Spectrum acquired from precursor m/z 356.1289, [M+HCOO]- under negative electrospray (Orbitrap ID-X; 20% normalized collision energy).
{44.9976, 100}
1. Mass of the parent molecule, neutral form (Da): 311.1304
2. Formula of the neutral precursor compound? C14H21N3O3S
3. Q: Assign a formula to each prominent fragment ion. 44.9976 CHO2-
4. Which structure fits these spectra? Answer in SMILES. COC(=O)N1CCC(CNC(=O)NCc2cccs2)CC1
